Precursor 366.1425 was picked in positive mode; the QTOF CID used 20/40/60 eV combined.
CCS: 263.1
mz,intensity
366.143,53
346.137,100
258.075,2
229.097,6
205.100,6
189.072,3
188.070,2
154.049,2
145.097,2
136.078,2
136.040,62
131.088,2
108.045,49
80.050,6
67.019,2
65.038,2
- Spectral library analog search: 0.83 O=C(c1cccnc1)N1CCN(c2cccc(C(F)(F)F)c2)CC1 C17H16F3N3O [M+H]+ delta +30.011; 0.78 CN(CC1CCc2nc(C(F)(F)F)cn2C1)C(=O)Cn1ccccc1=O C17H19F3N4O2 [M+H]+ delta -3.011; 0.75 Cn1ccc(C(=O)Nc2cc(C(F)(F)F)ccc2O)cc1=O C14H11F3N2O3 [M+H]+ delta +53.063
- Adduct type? [M+H]+
- Possible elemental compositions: C18H18F3N3O2 (+0.3 ppm), C10H25F2N5O3S2 (-4.0 ppm), C20H19N3O4 (-6.4 ppm), C24H16FN3 (+6.6 ppm); 84 CHNOPSFCl formulas within 10 ppm
- What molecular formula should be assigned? C18H18F3N3O2
- Assign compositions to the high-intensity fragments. 346.137 C18H18F2N3O2+, 136.040 C7H6NO2+, 108.045 C6H6NO+
- Annotation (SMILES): C1CN(C(=O)c2cc(C)nc(O)c2)CCN1c1ccc(C(F)(F)F)cc1
